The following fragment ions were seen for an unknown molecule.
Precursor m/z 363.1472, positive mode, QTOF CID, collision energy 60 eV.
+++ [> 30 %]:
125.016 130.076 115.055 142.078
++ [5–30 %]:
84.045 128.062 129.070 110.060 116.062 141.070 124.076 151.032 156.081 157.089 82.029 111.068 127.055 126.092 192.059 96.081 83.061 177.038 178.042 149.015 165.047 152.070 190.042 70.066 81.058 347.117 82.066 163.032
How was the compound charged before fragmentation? [M+H]+
Exact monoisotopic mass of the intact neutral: 362.1397
What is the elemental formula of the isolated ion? C19H24ClN2O3+
Major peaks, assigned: 142.078 C11H10+, 130.076 C10H10+, 125.016 C7H6Cl+, 115.055 C9H7+, 84.045 C4H6NO+
m/z 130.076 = C10H10+
Loss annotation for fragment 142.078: C8H14ClN2O3
Do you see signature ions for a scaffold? 125.016 = chlorobenzyl
Suggest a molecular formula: C19H23ClN2O3
Hydrogen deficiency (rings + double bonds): 9
Q: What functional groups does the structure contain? amide, alcohol, benzene ring, pyrrolidine, aryl chloride
Elucidated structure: Cc1nc(C(C)C)oc1C(=O)N1CC(CO)C(c2ccc(Cl)cc2)C1
